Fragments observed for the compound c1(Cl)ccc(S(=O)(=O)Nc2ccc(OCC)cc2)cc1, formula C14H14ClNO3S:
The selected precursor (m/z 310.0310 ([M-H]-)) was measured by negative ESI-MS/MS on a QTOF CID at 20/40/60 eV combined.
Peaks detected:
MZ = { 111.0008, 126.9953, 174.9629, 280.9923, 310.0317 };
int = { 54, 4, 100, 100, 43 };
